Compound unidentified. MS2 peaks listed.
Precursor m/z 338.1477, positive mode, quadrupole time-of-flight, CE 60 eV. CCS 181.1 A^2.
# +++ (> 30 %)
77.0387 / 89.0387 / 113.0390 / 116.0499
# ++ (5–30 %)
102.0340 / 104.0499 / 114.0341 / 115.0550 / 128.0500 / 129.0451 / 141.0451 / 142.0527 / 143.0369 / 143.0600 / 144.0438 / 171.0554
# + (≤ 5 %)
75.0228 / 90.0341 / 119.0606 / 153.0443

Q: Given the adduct [M+H]+, what is the neutral mass? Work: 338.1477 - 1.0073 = 337.1404 Da.
Formula: C15H15N9O, +1.4 ppm, RDBE 13 (one of 51 candidates at 10 ppm).
Peak-by-peak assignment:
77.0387 C6H5+, loss of C9H11N9O; phenyl
75.0228 C6H3+, loss of C9H13N9O
Record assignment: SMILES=CCCn1nnnc1Cn1nnc2c(cnn2-c2ccccc2)c1=O; formula=C15H15N9O
